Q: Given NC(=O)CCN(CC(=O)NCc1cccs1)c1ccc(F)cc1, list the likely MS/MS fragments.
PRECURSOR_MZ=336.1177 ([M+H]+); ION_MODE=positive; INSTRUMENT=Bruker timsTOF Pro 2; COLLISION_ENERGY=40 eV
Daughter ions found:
below 5%: 72.0452 [C3H6NO+] | 5-30%: 124.0562 [C7H7FN+],195.0934 [C10H12FN2O+],166.0673 [C9H9FNO+] | above 30% of base peak: 97.0112 [C5H5S+]
Ion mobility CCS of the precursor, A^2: 177.8
